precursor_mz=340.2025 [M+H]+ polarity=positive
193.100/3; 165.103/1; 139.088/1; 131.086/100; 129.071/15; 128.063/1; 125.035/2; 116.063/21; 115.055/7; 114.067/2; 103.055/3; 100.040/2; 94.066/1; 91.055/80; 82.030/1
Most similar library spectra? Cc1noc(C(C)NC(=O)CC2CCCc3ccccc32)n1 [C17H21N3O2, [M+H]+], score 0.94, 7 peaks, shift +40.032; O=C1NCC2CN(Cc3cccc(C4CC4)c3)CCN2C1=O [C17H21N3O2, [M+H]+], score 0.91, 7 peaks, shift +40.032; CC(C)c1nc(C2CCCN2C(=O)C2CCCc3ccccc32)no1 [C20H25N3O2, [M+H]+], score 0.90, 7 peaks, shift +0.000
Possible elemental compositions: C20H25N3O2 (+1.6 ppm), C19H30ClNO2 (-3.8 ppm), C12H30ClN7S (-5.8 ppm); 29 CHNOPSFCl formulas within 10 ppm
Which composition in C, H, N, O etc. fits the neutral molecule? C20H25N3O2
Degree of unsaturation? 10
Proposed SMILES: O=C(CCc1nnc(C2CCCC2)o1)NC1CCCc2ccccc21
Which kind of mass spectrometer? Bruker timsTOF Pro 2
Collision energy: 60 eV
Collision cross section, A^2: 194.1
